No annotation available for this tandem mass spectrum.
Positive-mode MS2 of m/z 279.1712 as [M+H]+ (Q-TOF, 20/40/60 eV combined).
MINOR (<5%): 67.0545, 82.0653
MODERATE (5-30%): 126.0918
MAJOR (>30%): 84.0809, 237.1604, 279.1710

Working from [M+H]+: M = 279.1712 - 1.0073 = 278.1639 Da.
14 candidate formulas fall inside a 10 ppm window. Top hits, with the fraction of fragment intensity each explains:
C8H22N8OS +0.7 ppm, 100%
C12H23FN2O4 -0.9 ppm, 100%
C15H22N2O3 +3.2 ppm, 100%
Coverage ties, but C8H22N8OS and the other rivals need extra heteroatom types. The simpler C15H22N2O3 is right (+3.2 ppm; RDBE 6).
Fragment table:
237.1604 C13H21N2O2+, loss of ketene (C2H2O)
126.0918 C7H12NO+, loss of C8H11NO2
84.0809 C5H10N+, loss of C10H13NO3; tetrahydropyridinium (piperidine type)
Interpreted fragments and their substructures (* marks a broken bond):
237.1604 *N1CCCC(N2C(=O)CC3(CCCC3)C2=O)C1
126.0918 *C1CCCN(C(C)=O)C1
84.0809 *C1CCCN(*)C1
Solution: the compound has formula C15H22N2O3 and SMILES CC(=O)N1CCCC(N2C(=O)CC3(CCCC3)C2=O)C1.
